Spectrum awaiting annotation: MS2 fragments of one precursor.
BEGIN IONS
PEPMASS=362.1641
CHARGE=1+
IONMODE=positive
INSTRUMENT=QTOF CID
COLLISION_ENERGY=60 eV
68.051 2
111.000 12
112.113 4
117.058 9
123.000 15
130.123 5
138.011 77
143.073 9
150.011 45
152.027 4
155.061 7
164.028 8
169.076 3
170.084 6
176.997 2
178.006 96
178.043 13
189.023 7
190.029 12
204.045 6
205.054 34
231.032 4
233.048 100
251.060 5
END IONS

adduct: [M+H]+
formula: C19H24ClN3O2
groups: amide; alcohol; benzene ring; piperidine; imidazole; aryl chloride
name: [(2S,4S)-1-[2-(4-chlorophenyl)-5-ethyl-1H-imidazole-4-carbonyl]-2-methylpiperidin-4-yl]methanol
smiles: c1cc(-c2nc(C(=O)N3CCC(CO)CC3C)c(CC)[nH]2)ccc1Cl
